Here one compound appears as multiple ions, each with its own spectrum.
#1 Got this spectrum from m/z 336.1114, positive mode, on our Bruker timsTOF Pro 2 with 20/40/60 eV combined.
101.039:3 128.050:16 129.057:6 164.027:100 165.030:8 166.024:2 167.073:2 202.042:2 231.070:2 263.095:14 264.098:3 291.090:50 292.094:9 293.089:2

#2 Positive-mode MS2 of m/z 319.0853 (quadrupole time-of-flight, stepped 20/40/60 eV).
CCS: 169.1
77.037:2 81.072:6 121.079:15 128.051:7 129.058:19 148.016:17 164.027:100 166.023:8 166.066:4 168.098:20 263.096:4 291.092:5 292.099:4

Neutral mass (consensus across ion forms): 335.1041 from 336.1114 as [M+H]+; 335.1046 from 319.0853 as [M+H-NH3]+
Which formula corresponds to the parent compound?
C16H18ClN3O3
Assigned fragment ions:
from the [M+H-NH3]+ precursor, 291.092 C15H16ClN2O2+, 263.096 C14H16ClN2O+, 164.027 C9H7ClN+, 129.058 C9H7N+, 128.051 C9H6N+
Give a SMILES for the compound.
c12ccc(Cl)cc1n(CC(=O)N1CC(OC)CC1C(N)=O)cc2
